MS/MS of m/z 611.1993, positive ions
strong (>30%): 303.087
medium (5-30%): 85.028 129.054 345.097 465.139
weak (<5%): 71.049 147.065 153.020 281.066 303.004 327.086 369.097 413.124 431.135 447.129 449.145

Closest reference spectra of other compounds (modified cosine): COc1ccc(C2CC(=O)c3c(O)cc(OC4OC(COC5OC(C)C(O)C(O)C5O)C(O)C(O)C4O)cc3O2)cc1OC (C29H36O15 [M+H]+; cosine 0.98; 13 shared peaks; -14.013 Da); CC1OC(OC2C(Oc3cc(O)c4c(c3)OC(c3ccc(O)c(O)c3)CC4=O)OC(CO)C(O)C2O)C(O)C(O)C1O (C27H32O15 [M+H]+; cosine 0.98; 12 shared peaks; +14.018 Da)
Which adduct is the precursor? [M+H]+
What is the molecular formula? C28H34O15
Calculated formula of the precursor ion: C28H35O15+
Which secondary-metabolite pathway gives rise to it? Shikimates and Phenylpropanoids > Flavonoids
Inferred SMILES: c1(OC2OC(CO)C(O)C(O)C2OC2OC(C)C(O)C(O)C2O)cc(O)c2c(c1)OC(c1ccc(OC)c(O)c1)CC2=O
Name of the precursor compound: Neohesperidin
Where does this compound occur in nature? Citrus reticulata, Citrus deliciosa, Citrus maxima, Citrus japonica and 10 more
MS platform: Orbitrap ID-X
CE: 15% (normalized)
